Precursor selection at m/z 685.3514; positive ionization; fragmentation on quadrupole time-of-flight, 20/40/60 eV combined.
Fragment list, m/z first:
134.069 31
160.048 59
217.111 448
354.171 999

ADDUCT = [2M+Na]+
FORMULA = C17H22FN5O
PRECURSOR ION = C34H44F2N10NaO2+
SMILES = Cc1cc(NC(=O)NC2CCCN(c3ccccc3F)C2)nn1C
